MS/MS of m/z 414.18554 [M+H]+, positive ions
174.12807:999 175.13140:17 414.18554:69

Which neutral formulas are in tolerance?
C16H33Cl2N5OS (-0.1 ppm), C22H27N3O3S (+2.3 ppm), C14H32ClN7OS2 (-3.8 ppm), C17H28ClN7OS (+4.4 ppm), C16H28N7O2PS (+4.8 ppm); 60 CHNOPSFCl formulas within 5 ppm
Empirical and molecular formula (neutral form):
C22H27N3O3S
What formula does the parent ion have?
C22H28N3O3S+
Translate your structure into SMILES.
Cc1cc(C)c2c(c1)N(CC(=O)N1c3ccc(S(N)(=O)=O)cc3CC1C)CCC2
Which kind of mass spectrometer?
Orbitrap ID-X
Collision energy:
20% (normalized)
